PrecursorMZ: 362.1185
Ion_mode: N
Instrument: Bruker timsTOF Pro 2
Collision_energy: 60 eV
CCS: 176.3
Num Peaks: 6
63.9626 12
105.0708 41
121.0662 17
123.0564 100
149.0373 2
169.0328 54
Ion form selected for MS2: [M-H]-
Identify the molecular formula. C17H21N3O4S
Which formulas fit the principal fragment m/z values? 169.0328 C8H9O2S-, 123.0564 C6H7N2O-, 105.0708 C8H9-, 63.9626 O2S-
Key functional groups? amide; sulfonamide; benzene ring; pyridine
Structure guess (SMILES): Cc1ccc(NC(=O)CN(C)S(=O)(=O)c2ccc(C)c(C)c2)c(O)n1
